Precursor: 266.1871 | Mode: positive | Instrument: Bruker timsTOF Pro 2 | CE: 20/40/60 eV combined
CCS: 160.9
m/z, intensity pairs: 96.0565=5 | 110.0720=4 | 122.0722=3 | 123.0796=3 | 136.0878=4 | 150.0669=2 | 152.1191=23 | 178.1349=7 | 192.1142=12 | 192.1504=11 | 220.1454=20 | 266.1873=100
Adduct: [M+H]+
Fragments: 220.1454 C12H18N3O+, 192.1504 C11H18N3+, 192.1142 C10H14N3O+, 178.1349 C10H16N3+, 152.1191 C8H14N3+
Neutral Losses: C2H6O (ethanol) to 220.1454; C3H6O2 (C3H6O2 (methyl acetate or propionic acid)) to 192.1504; C4H8O2 (C4H8O2) to 178.1349
Formula: C14H23N3O2
Rdbe: 5
Smiles: CCOC1(c2nnc3n2CC(C)(C)CC3)CCOC1
